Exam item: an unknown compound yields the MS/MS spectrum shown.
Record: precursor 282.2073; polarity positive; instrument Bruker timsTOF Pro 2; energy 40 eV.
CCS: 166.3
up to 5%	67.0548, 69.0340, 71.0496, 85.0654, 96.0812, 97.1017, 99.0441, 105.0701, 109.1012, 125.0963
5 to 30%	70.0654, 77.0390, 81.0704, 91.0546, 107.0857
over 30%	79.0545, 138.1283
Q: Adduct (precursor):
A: [M+H]+
Q: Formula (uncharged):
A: C16H27NO3
Q: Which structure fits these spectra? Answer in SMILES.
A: CCOC1CC(N(C)C(=O)C2CCOC2)C12CCCC2
